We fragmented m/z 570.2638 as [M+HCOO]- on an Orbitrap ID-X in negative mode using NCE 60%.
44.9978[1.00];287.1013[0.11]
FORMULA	C27H33F2N7O2
SMILES	C1COCCC1n1nc(N2CCCc3cc(-c4cnn(C)c4)c(C(F)F)cc32)c2c1CCN(C(=O)NC)C2
